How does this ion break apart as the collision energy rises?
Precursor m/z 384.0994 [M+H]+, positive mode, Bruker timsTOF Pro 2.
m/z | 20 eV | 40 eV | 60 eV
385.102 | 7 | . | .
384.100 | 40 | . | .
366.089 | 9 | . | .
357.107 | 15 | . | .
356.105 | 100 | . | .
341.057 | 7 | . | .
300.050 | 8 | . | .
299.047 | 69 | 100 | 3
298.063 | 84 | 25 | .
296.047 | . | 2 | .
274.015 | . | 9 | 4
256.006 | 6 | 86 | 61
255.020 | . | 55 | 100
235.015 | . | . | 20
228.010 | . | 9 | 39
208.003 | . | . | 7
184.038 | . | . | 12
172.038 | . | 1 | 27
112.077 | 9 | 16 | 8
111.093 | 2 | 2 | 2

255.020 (C11H6F3N2S+) becomes the base peak at high energy, while 356.105 (C16H17F3N3OS+) holds that role at low energy.
Q: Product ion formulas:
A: 356.105 C16H17F3N3OS+, 299.047 C13H10F3N2OS+, 298.063 C13H11F3N3S+, 256.006 C11H5F3NOS+, 255.020 C11H6F3N2S+, 228.010 C10H5F3NS+, 112.077 C6H10NO+
Q: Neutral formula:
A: C17H16F3N3O2S
Q: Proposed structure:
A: CC1(C)C(=O)NCCN1C(=O)c1csc(-c2cccc(C(F)(F)F)c2)n1
